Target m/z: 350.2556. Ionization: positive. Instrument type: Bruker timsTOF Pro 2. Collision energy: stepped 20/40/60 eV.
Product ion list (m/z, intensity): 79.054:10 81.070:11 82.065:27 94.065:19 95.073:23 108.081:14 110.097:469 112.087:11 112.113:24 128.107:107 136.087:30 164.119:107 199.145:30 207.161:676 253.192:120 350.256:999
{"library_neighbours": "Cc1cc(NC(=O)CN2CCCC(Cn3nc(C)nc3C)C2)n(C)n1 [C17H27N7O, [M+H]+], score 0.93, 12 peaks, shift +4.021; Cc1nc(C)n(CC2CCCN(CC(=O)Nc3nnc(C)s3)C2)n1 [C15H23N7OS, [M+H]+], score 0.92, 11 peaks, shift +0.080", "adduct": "[M+H]+", "neutral_mass": "349.2478", "formula": "C18H31N5O2", "fragments": "253.192 C14H25N2O2+; 207.161 C11H19N4+; 110.097 C7H12N+", "smiles": "CCC1CN(C(=O)CN2CCCC(Cn3nc(C)nc3C)C2)CCO1"}
